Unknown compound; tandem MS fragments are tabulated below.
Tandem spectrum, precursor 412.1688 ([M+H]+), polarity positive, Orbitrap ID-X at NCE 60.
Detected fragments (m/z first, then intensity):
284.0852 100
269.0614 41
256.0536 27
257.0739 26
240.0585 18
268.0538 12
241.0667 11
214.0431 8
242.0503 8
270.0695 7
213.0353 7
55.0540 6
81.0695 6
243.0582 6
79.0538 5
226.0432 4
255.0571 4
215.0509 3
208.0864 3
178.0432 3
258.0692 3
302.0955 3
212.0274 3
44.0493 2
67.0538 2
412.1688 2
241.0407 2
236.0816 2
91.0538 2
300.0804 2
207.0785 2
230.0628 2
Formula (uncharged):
C22H25N3O3S
Annotated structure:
COc1ccc(-c2csc3ncnc(N4CCOCC5(CCOCC5)C4)c23)cc1
